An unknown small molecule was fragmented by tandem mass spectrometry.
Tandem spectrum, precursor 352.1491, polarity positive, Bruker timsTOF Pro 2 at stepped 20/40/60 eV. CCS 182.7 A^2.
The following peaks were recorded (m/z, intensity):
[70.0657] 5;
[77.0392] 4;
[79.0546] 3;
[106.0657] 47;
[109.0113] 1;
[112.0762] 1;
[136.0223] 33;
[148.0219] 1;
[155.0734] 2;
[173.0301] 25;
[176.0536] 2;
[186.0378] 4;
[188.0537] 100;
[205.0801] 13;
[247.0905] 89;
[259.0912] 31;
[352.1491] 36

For [M+H]+ the neutral molecule weighs 352.1491 - 1.0073 = 351.1418.
Elemental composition C20H21N3OS (+3.7 ppm, RDBE 12), picked from 64 formulas within 10 ppm.
So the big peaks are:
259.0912 C14H15N2OS+, loss of C6H7N
247.0905 C13H15N2OS+, loss of C7H7N
188.0537 C11H10NS+, loss of C9H12N2O
136.0223 C7H6NS+, loss of C13H16N2O
106.0657 C7H8N+, loss of C13H14N2OS
Observed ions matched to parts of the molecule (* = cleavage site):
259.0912 *CCC(=O)N1CCCC1c1nc2ccccc2s1
247.0905 *CC(=O)N1CCCC1c1nc2ccccc2s1
188.0537 *CCCC(*)c1nc2ccccc2s1
136.0223 *c1nc2ccccc2s1
Structure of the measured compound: 1-[2-(1,3-benzothiazol-2-yl)pyrrolidin-1-yl]-3-(phenylamino)propan-1-one, C20H21N3OS, O=C(CCNc1ccccc1)N1CCCC1c1nc2ccccc2s1.
